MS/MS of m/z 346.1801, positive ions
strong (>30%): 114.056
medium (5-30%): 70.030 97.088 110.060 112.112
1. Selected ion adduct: [M+H]+
2. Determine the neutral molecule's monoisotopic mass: 345.1722
3. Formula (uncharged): C15H27N3O4S
4. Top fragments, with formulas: 114.056 C5H8NO2+; 110.060 C6H8NO+; 70.030 C3H4NO+
5. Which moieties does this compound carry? sulfonamide; urea; piperidine; morpholine
6. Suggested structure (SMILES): O=C(N1CCOCC1)N1CCCC(S(=O)(=O)NC2CCCC2)C1
7. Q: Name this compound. N-cyclopentyl-1-(morpholine-4-carbonyl)piperidine-3-sulfonamide
8. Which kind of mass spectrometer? Bruker timsTOF Pro 2
9. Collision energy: 60 eV
10. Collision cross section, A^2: 180.8
